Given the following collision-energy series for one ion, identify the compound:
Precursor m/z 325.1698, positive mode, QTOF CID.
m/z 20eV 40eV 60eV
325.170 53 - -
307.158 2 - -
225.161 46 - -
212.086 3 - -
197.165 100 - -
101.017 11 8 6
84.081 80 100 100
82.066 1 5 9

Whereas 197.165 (C11H21N2O+) is the most intense fragment under gentle conditions, 84.081 (C5H10N+) prevails under harsh ones.
- Precursor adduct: [M+H]+
- Assigned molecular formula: C15H24N4O2S
- Write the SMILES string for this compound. CC(C)CC(NC(=O)C1CCCN1C)C(=O)Nc1nccs1
- What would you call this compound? 4-methyl-2-{[(2S)-1-methylpyrrolidin-2-yl]formamido}-N-(1,3-thiazol-2-yl)pentanamide
